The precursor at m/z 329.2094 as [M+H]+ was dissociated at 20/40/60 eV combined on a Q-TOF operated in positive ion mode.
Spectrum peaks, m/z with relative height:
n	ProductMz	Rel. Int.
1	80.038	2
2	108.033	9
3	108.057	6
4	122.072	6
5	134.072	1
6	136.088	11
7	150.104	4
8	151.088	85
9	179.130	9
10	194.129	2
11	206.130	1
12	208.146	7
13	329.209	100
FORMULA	C17H24N6O
SMILES	CC(C)Cc1cc(C(=O)N2CCCN(c3ncccn3)CC2)[nH]n1
